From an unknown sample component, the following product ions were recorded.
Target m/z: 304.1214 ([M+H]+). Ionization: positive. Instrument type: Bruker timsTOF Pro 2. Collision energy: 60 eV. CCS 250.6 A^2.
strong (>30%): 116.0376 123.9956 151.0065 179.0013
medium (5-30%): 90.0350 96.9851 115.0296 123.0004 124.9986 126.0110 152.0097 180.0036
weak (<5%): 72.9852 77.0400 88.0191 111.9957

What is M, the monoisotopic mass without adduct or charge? 303.1138. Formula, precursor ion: C16H19ClN3O+. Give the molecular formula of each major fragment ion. 179.0013 C8H4ClN2O+, 151.0065 C7H4ClN2+, 116.0376 C7H4N2+, 115.0296 C7H3N2+, 90.0350 C6H4N+. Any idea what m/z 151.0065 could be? C7H4ClN2+. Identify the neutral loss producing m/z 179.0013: C8H15N. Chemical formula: C16H18ClN3O. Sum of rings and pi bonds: 9. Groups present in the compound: amide; pyridine; pyrazole; aryl chloride. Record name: rac-4-chloro-N-{[(1R,2S)-2-cyclobutylcyclopropyl]methyl}pyrazolo[1,5-a]pyridine-3-carboxamide. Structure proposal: O=C(NCC1CC1C1CCC1)c1cnn2cccc(Cl)c12.
